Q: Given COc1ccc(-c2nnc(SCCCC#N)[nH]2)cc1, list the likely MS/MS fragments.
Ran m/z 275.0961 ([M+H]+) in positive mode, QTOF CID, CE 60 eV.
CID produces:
(134.0605, 100); (165.0364, 28); (119.0372, 21); (91.0432, 17); (77.0393, 11); (105.0455, 8); (92.0263, 6); (107.0539, 5); (106.0533, 5); (193.0308, 4); (164.0282, 4)
